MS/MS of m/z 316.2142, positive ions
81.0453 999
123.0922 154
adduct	[M+H]+
candidate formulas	C14H26FN5O2 (-0.4 ppm), C17H25N5O (+3.2 ppm), C16H29NO5 (+7.5 ppm), C14H29N5OS (-7.5 ppm); 10 CHNOPSFCl formulas within 10 ppm
formula	C17H25N5O
fragments	123.0922 C7H11N2+; 81.0453 C4H5N2+
smiles	CCc1nnc(C23CCC2CCN3Cc2ccn(C(C)C)n2)o1
instrument	Bruker timsTOF Pro 2
collision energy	60 eV
ccs	176.5
